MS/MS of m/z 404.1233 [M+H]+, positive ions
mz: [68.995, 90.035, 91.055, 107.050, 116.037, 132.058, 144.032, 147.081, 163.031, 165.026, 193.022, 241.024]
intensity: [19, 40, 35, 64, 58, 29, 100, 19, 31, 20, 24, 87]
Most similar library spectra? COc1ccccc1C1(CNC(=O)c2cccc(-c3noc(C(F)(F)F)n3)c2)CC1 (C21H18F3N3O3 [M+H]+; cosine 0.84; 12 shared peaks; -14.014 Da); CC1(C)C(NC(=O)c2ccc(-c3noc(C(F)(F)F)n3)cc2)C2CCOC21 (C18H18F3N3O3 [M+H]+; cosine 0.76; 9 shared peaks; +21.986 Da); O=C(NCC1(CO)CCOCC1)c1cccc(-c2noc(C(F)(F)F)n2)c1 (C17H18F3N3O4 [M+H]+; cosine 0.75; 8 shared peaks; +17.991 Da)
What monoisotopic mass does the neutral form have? 403.1144
Suggest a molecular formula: C20H16F3N3O3
Fragment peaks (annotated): 241.024 C10H4F3N2O2+, 116.037 C7H4N2+, 68.995 CF3+
Structure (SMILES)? O=C(c1cccc(-c2noc(C(F)(F)F)n2)c1)N1CCCC1c1ccc(O)cc1
Which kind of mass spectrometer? Bruker timsTOF Pro 2
Which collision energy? 60 eV
